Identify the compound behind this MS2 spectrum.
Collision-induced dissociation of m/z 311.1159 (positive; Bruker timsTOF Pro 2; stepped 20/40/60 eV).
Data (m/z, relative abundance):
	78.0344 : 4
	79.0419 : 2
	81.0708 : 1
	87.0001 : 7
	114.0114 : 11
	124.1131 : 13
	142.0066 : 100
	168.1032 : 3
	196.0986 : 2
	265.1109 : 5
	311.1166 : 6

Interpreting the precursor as [M+H]+ gives M = 311.1159 - 1.0073, i.e. 310.1086 Da.
formula_candidates=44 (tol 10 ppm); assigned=C15H19ClN2O3; error=+0.7 ppm; rdbe=7
How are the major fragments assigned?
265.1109 C14H18ClN2O+, loss of formic acid (or H2O + CO) (CH2O2)
168.1032 C9H14NO2+, loss of C6H6ClNO
142.0066 C6H5ClNO+, loss of C9H15NO2
124.1131 C8H14N+, loss of C7H6ClNO3
114.0114 C5H5ClN+, loss of C10H15NO3
78.0344 C5H4N+, loss of C10H16ClNO3
Candidate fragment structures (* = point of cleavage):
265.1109 *C1CC2CCCCC2N1C(=O)c1cc(Cl)cn1C
168.1032 *N1C(C(=O)O)CC2CCCCC21
142.0066 *C(=O)c1cc(Cl)cn1C
124.1131 *C1CC2CCCCC2N1*
The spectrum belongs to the C15H19ClN2O3 compound Cn1cc(Cl)cc1C(=O)N1C(C(=O)O)CC2CCCCC21.
